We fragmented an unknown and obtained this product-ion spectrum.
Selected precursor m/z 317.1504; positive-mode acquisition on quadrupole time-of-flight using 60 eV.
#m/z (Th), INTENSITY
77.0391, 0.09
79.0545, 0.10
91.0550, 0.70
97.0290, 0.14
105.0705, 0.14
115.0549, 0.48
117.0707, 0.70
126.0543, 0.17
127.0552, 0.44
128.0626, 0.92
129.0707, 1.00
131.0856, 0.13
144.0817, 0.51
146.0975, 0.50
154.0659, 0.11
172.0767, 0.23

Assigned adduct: [M+H]+. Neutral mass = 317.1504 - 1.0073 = 316.1431 Da.
Elemental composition C17H20N2O4 (+2.6 ppm, RDBE 9), picked from 45 formulas within 10 ppm.
Top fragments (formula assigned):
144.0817 C10H10N+, loss of C7H11NO4
129.0707 C10H9+, loss of C7H12N2O4
128.0626 C10H8+, loss of C7H13N2O4
117.0707 C9H9+, loss of C8H12N2O4
91.0550 C7H7+, loss of C10H14N2O4
Thus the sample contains 1-[1-(methylcarbamoyl)cyclopropanecarbonyl]-3-phenylpyrrolidine-3-carboxylic acid (C17H20N2O4), drawn as CNC(=O)C1(C(=O)N2CCC(C(=O)O)(c3ccccc3)C2)CC1.
